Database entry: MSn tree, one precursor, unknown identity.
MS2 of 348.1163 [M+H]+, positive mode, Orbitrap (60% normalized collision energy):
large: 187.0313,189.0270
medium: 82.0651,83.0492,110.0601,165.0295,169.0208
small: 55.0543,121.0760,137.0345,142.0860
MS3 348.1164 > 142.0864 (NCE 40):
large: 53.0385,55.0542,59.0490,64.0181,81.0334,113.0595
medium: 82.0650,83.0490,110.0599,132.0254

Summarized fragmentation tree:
C14H17F3N3O4+ -(C7H5F3N2O2)-> C7H12NO2+
Question: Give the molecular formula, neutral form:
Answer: C14H16F3N3O4
Question: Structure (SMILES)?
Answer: COCC1(C(=O)O)CCN(C(=O)Nc2ccc(C(F)(F)F)nc2)C1
